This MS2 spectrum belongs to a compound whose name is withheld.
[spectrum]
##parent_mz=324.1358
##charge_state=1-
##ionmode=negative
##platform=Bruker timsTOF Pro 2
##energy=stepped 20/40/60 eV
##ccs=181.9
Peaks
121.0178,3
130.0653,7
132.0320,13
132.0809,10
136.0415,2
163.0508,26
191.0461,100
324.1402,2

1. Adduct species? [M-H]-
2. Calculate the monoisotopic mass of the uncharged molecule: 325.1426
3. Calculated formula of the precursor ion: C18H18N3O3-
4. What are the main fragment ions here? 191.0461 C9H7N2O3-; 163.0508 C8H7N2O2-; 132.0320 C7H4N2O-
5. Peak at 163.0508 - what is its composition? C8H7N2O2-
6. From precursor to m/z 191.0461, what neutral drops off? C9H11N
7. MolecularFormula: C18H19N3O3
8. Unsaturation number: 11
9. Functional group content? amide; benzene ring; pyridine
10. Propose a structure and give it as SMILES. Cn1cc(C(=O)NCC(=O)N2CCCc3ccccc32)ccc1=O
